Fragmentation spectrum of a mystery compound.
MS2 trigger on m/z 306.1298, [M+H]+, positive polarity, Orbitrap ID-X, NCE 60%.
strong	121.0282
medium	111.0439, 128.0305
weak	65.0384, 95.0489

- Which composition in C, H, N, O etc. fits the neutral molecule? C17H17F2NO2
- Connectivity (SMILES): CCCCOc1ccc(C(=O)Nc2ccc(F)cc2F)cc1
